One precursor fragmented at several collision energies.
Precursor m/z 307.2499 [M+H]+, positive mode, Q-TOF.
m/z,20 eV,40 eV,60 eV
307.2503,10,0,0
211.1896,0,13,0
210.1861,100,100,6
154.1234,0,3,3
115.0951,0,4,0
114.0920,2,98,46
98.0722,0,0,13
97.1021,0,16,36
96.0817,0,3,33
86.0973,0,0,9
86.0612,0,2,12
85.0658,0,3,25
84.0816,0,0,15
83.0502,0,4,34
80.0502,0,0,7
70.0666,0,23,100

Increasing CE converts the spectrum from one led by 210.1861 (C13H24NO+) to one led by 70.0666 (C4H8N+).
fragments	210.1861 C13H24NO+; 114.0920 C6H12NO+; 98.0722 C4H8N3+; 97.1021 C7H13+; 96.0817 C6H10N+; 85.0658 C5H9O+; 84.0816 C5H10N+; 83.0502 C5H7O+
formula	C17H30N4O
smiles	Cc1nnc(CN(CC2CCCO2)C2CCC(C)CC2)n1C
